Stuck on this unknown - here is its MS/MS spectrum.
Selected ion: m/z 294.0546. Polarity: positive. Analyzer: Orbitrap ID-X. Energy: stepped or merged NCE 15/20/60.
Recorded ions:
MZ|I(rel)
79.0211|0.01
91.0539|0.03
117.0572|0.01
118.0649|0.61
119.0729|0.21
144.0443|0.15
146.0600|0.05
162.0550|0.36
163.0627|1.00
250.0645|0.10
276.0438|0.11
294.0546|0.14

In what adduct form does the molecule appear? [M+H]+. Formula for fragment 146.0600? C9H8NO+. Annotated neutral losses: H2O (water) to 276.0438; CO2 (carbon dioxide) to 250.0645. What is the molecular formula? C12H11N3O4S. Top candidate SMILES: c1c(C(=O)O)ccc2c1CCN2S(=O)(=O)c1cnc[nH]1.
